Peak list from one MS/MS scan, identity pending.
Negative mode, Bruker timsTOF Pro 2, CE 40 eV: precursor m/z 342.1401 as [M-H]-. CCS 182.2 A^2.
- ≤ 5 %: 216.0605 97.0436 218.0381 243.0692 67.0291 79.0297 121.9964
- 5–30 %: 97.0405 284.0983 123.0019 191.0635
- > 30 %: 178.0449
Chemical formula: C17H21N5OS. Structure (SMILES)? CCc1nc(NC2CCOC2c2nccn2CC)c2ccsc2n1.
